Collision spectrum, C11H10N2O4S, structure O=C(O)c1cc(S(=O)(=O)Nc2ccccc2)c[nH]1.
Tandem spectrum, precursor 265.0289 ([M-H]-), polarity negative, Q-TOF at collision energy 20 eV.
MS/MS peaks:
abundant (> 30 %): 221.039,155.005
less abundant (5–30 %): 265.029,128.989,157.077,91.043
low abundance (≤ 5 %): 92.050,66.035,117.046,81.022
